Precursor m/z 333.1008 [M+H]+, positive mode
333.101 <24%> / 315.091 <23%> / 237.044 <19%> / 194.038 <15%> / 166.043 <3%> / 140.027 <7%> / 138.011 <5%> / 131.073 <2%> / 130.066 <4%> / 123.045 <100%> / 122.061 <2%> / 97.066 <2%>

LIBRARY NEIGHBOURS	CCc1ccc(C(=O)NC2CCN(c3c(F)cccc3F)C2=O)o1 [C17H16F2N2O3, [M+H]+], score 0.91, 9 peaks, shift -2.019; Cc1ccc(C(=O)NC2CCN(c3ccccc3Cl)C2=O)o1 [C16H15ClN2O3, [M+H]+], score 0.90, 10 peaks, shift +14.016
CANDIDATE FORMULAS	C9H17N8O2PS (+0.7 ppm), C11H21FO8S (-1.8 ppm), C17H17ClN2O3 (+2.3 ppm), C10H19F2N2O6P (-4.1 ppm); 83 CHNOPSFCl formulas within 10 ppm
FORMULA	C17H17ClN2O3
FRAGMENTS	315.091 C17H16ClN2O2+; 237.044 C11H10ClN2O2+; 194.038 C10H9ClNO+; 140.027 C7H7ClN+; 123.045 C7H7O2+
SMILES	Cc1cc(C)c(C(=O)NC2CCN(c3ccccc3Cl)C2=O)o1
NAME	N-[1-(2-chlorophenyl)-2-oxopyrrolidin-3-yl]-3,5-dimethylfuran-2-carboxamide
INSTRUMENT	Bruker timsTOF Pro 2
COLLISION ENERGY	20/40/60 eV combined
CCS	177.6
